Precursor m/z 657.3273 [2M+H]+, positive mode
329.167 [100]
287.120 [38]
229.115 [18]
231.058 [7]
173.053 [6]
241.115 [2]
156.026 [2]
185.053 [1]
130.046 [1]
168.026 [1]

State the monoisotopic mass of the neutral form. 328.1598. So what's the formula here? C16H22F2N2O3. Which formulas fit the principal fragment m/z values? 329.167 C16H23F2N2O3+; 287.120 C13H17F2N2O3+; 229.115 C11H15F2N2O+. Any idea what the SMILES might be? CC(C)CNC(=O)c1cc(F)c(NC(=O)COC(C)C)c(F)c1. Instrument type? Bruker timsTOF Pro 2. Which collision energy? stepped 20/40/60 eV. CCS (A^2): 253.2.
